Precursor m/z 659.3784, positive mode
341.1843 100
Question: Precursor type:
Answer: [2M+Na]+
Question: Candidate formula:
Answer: C18H26N2O3
Question: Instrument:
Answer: Bruker timsTOF Pro 2
Question: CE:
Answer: 20 eV
Question: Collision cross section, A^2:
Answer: 259.4
